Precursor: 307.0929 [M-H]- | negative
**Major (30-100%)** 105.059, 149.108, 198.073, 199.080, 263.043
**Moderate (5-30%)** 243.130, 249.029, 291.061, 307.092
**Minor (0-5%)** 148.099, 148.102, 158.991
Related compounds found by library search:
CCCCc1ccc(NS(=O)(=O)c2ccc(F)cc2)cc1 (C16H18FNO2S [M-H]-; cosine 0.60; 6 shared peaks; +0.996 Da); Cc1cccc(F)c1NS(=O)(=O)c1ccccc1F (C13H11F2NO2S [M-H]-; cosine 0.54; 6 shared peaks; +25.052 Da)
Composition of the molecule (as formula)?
C15H17FN2O2S
Formula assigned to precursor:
C15H16FN2O2S-
What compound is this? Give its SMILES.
S(=O)(=O)(Nc1cccc(CN(C)C)c1)c1cccc(F)c1
Which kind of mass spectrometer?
Bruker timsTOF Pro 2
CE:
40 eV
CCS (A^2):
170.3
